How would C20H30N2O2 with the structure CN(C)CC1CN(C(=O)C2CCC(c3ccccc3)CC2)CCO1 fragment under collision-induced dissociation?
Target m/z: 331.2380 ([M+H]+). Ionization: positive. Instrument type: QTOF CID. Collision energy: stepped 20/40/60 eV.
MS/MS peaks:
331.239 100
91.054 83
145.134 14
81.070 10
159.117 10
117.070 8
84.081 6
100.076 5
